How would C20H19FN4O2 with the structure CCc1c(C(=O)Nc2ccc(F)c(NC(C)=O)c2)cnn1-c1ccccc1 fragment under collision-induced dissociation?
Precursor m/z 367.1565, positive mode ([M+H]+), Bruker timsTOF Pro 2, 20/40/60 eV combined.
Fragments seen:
{[132.0815,5];[156.0688,7];[173.1081,42];[183.0559,4] <C8H8FN2O2+>;[184.0639,19];[199.0875,100];[349.1469,5] <C20H18FN4O+>;[367.1570,51] <C20H20FN4O2+>}
Collision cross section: 181.5
